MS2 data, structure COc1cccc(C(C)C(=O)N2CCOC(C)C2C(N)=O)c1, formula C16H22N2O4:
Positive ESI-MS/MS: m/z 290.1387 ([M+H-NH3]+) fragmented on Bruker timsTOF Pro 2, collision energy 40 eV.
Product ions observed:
77.0395/0.04 "C6H5+"; 79.0551/0.08 "C6H7+"; 82.0660/0.05 "C5H8N+"; 100.0762/0.40 "C5H10NO+"; 103.0548/0.09 "C8H7+"; 105.0704/0.34 "C8H9+"; 120.0575/0.07 "C8H8O+"; 135.0810/1.00 "C9H11O+"
Ion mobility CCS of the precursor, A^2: 163.8
